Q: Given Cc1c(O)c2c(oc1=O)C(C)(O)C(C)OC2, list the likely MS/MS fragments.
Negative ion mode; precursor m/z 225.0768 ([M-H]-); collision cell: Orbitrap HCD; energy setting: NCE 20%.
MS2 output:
strong (>30%): 137.060 [C8H9O2-] 225.076 [C11H13O5-]
medium (5-30%): 181.087 [C10H13O3-]
weak (<5%): 181.050 [C9H9O4-]
